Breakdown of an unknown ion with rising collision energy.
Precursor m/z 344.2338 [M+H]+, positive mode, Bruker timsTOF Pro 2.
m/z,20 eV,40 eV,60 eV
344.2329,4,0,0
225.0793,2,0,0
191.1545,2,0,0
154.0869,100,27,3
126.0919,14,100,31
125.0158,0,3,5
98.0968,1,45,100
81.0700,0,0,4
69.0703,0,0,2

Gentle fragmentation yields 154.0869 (C8H12NO2+) as the main ion, while stronger fragmentation makes 98.0968 (C6H12N+) the main ion.
fragments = 154.0869 C8H12NO2+; 126.0919 C7H12NO+; 98.0968 C6H12N+
formula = C20H29N3O2
smiles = Cc1ccccc1NC1CCN(C(=O)CN2CCCCCC2=O)CC1
